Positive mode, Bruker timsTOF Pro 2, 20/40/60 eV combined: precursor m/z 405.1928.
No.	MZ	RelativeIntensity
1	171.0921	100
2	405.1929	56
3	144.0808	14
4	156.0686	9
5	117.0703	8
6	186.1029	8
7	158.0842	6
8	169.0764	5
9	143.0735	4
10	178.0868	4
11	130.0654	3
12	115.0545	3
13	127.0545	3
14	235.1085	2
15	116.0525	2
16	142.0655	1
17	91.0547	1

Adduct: [M+H]+
Formula: C23H24N4O3
Rdbe: 14
Groups: amide, lactam, benzene ring, imidazole
Smiles: CC(NC(=O)COc1cccc(N2CCCC2=O)c1)c1ccc(-n2ccnc2)cc1
